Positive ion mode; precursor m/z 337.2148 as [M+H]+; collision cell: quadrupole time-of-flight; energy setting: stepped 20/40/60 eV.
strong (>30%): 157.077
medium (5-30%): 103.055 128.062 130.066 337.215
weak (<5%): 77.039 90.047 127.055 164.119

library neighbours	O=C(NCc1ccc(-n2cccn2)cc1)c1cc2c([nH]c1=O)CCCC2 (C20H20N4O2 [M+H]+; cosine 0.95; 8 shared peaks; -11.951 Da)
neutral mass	336.2062
formula	C19H24N6
fragments	157.077 C10H9N2+; 130.066 C9H8N+; 128.062 C10H8+; 127.055 C10H7+; 103.055 C8H7+
smiles	CC(C)c1nc2n(n1)CC(NCc1ccc(-n3cccn3)cc1)CC2
